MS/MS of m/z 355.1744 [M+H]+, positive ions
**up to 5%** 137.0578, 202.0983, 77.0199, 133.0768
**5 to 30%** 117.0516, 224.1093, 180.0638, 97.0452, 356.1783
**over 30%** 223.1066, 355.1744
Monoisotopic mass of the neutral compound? 354.1667
Molecular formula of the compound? C17H21F3N4O
Elemental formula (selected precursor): C17H22F3N4O+
Determine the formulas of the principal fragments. 223.1066 C9H14F3N2O+; 180.0638 C7H9F3NO+; 117.0516 C6H7F2+
Resolved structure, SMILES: Cc1nc2ccccc2n1CCNC(=O)N1CCCC(C(F)(F)F)C1
MS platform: Bruker timsTOF Pro 2
Energy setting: 20/40/60 eV combined
Collision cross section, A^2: 172.8
